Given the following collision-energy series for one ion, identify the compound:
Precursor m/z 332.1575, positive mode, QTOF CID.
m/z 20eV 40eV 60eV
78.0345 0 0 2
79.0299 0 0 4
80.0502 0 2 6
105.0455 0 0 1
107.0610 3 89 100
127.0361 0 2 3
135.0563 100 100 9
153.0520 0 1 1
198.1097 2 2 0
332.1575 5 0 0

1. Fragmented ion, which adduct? [M+H]+
2. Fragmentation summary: 135.0563 C7H7N2O+
3. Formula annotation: C18H19F2N3O
4. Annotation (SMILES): C1CCCC(c2ccc(F)cc2F)N1C(=O)CCc1ncccn1
5. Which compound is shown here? 1-[2-(2,4-difluorophenyl)piperidin-1-yl]-3-(pyrimidin-2-yl)propan-1-one
